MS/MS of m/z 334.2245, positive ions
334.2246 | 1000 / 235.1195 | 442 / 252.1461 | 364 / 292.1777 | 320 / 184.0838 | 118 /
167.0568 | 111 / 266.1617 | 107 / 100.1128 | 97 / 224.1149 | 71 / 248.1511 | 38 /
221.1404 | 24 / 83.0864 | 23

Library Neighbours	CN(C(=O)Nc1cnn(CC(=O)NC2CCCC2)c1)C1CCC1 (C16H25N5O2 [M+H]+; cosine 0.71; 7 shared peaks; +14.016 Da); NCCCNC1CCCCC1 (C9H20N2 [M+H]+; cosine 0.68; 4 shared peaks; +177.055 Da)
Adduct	[M+H]+
Neutral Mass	333.2165
Formula	C17H27N5O2
Fragments	292.1777 C14H22N5O2+, 252.1461 C11H18N5O2+, 235.1195 C11H15N4O2+, 184.0838 C6H10N5O2+, 167.0568 C6H7N4O2+
Smiles	C=CCC(CC)NC(=O)Nc1cnn(CC(=O)NC2CCCC2)c1
Instrument	Bruker timsTOF Pro 2
Collision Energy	20 eV
Ccs	197.6
